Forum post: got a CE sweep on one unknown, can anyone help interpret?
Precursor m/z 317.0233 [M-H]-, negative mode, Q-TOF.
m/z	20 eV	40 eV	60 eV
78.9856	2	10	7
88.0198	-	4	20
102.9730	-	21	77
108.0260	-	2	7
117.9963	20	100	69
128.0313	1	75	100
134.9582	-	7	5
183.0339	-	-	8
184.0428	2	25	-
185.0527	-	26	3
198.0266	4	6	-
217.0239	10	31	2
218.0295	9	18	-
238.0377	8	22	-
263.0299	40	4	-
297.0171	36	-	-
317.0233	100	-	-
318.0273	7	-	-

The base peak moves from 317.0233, C12H11F2N2O2S2-, at the lowest energy to 128.0313, C6H4F2N-, at the highest.
- Based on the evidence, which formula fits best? C12H12F2N2O2S2
- SMILES: CS(=O)(=O)Cc1nc(CNc2c(F)cccc2F)cs1
